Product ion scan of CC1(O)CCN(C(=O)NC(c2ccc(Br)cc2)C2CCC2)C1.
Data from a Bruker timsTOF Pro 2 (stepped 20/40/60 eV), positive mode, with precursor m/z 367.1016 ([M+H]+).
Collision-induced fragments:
strong (>30%): 168.965 [C7H6Br+]
medium (5-30%): 84.081 [C5H10N+] 90.047 127.087 [C6H11N2O+] 129.070 144.094 [C11H12+] 145.097 [C6H13N2O2+] 223.012 [C11H12Br+] 349.092 [C17H22BrN2O+] 367.102 [C17H24BrN2O2+]
weak (<5%): 89.039 102.092 [C5H12NO+] 143.086 [C11H11+]
Collision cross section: 260.5
